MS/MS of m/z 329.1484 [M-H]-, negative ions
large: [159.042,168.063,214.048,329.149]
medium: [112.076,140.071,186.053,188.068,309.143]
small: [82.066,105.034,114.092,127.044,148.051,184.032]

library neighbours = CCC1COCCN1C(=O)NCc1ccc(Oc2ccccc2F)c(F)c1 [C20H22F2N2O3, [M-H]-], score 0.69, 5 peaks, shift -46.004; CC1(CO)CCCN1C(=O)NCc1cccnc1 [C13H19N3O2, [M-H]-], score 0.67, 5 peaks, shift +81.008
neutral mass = 330.1555
candidate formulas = C16H21F3N2O2 (+0.5 ppm), C11H28ClN4O3P (-9.3 ppm), C12H26O10 (+9.3 ppm), C14H23FN4O2S (+9.4 ppm); 45 CHNOPSFCl formulas within 10 ppm
formula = C16H21F3N2O2
fragments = 309.143 C16H19F2N2O2-; 214.048 C10H7F3NO-; 188.068 C9H9F3N-; 186.053 C9H7F3N-; 168.063 C9H8F2N-; 159.042 C8H6F3-; 140.071 C7H10NO2-; 112.076 C6H10NO-
rdbe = 6
smiles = Cc1cc(C(F)(F)F)ccc1CNC(=O)NC1CCC(CO)C1
instrument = Bruker timsTOF Pro 2
collision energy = stepped 20/40/60 eV
ccs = 178.0
